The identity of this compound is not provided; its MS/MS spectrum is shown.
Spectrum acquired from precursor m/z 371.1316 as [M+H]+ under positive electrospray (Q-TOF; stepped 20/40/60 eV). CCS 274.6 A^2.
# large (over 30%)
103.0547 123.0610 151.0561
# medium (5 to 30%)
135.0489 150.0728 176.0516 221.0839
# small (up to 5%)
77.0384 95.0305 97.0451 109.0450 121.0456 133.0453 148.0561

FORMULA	C19H16F2N4O2
NAME	1-(4-fluoro-2-methylphenyl)-N-(6-fluoro-3,4-dihydro-2H-1-benzopyran-4-yl)-1H-1,2,3-triazole-4-carboxamide
SMILES	Cc1cc(F)ccc1-n1cc(C(=O)NC2CCOc3ccc(F)cc32)nn1
